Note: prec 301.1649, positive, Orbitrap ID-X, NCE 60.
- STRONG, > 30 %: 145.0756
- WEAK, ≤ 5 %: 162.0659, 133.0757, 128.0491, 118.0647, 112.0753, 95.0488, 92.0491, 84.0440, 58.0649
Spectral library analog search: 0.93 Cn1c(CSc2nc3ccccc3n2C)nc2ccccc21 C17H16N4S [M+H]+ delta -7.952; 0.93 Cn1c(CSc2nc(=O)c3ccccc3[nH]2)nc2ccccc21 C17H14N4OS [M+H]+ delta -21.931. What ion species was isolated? [M+H]+. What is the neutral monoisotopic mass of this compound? 300.1586. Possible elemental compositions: C16H20N4O2 (-3.3 ppm), C10H25ClN4O4 (+4.0 ppm), C14H19F3N4 (+4.8 ppm); 15 CHNOPSFCl formulas within 5 ppm. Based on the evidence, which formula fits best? C16H20N4O2. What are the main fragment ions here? 145.0756 C9H9N2+; 84.0440 C4H6NO+; 58.0649 C3H8N+. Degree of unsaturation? 9. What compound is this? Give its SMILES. CCN1CC(C(=O)NCc2nc3ccccc3n2C)CC1=O.
